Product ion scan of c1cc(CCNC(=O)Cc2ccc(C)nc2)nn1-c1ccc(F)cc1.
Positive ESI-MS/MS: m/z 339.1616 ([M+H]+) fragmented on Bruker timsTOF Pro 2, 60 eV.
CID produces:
# tall, over 30%
106.066 / 134.061 / 109.046 / 77.039 / 189.083 / 107.073
# medium, 5 to 30%
79.054 / 95.030 / 122.041 / 162.072 / 136.056 / 148.056
Collision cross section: 174.2
